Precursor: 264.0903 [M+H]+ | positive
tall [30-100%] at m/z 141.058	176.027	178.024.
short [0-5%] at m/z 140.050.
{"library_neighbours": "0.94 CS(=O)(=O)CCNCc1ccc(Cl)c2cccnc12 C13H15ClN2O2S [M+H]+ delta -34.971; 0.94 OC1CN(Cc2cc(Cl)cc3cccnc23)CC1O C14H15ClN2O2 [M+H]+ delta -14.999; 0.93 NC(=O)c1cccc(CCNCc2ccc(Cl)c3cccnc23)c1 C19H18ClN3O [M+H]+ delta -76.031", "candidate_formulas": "C8H11F2N5O3 (+0.1 ppm), C9H15FN3O3P (-1.8 ppm), C13H14ClN3O (+1.8 ppm); 22 CHNOPSFCl formulas within 10 ppm", "formula": "C13H14ClN3O", "fragments": "176.027 C10H7ClN+, 141.058 C10H7N+", "smiles": "NC(=O)CCNCc1ccc(Cl)c2cccnc12", "name": "3-{[(5-chloroquinolin-8-yl)methyl]amino}propanamide", "instrument": "Bruker timsTOF Pro 2", "collision_energy": "40 eV", "ccs": "158.0"}
